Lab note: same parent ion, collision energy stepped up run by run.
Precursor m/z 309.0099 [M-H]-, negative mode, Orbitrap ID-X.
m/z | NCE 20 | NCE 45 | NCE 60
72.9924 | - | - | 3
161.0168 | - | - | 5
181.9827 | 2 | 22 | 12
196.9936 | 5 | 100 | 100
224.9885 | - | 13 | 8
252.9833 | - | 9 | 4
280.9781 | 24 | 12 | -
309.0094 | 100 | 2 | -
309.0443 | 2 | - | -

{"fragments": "280.9781 C11H6ClN2O3S-, 224.9885 C9H6ClN2OS-", "formula": "C13H11ClN2O3S", "smiles": "Cc1ccc(Cl)c2sc(NC(=O)C3=COCCO3)nc12"}
